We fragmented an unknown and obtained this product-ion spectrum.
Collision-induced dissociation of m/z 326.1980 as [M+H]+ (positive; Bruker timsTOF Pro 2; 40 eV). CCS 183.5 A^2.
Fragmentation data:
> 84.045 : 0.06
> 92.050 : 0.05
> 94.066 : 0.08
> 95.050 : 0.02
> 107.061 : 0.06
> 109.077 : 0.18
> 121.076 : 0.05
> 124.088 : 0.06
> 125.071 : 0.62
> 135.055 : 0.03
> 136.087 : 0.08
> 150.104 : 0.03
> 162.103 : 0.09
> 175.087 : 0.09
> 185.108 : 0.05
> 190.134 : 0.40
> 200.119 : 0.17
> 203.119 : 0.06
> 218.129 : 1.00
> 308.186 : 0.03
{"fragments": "218.129 C12H16N3O+, 190.134 C11H16N3+, 125.071 C6H9N2O+", "formula": "C18H23N5O", "groups": "amide; aniline nitrogen; pyridine; piperidine; pyrimidine", "smiles": "Cc1cccc(NC(=O)C2CCCN(c3cc(C)nc(C)n3)C2)n1"}
